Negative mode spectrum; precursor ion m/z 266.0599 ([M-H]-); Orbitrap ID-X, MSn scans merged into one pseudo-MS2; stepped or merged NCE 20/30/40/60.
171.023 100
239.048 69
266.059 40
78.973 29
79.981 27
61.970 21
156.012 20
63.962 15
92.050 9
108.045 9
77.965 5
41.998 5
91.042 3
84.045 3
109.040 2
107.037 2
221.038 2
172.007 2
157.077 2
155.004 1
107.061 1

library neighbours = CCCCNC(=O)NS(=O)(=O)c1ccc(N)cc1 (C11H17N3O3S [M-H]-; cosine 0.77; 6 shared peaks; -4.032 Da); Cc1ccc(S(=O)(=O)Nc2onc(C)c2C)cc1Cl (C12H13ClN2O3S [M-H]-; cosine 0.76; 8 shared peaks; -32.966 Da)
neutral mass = 267.0678
formula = C11H13N3O3S
name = sulfisoxazole
smiles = Cc1noc(NS(=O)(=O)c2ccc(N)cc2)c1C
